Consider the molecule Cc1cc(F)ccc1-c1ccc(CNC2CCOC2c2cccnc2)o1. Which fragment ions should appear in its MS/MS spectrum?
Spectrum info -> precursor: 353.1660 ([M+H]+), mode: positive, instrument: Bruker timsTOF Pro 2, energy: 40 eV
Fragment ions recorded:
30-100%: m/z 189.0719 [C12H10FO+]
5-30%: m/z 110.0605 [C6H8NO+]	133.0764 [C8H9N2+]	146.0534 [C10H7F+]
0-5%: m/z 92.0501	108.0444 [C6H6NO+]	148.0769	150.0920	161.0772 [C11H10F+]	177.1039
